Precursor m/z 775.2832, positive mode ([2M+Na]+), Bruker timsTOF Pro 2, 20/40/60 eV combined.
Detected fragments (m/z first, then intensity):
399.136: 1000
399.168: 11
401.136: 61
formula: C19H22ClFN4O
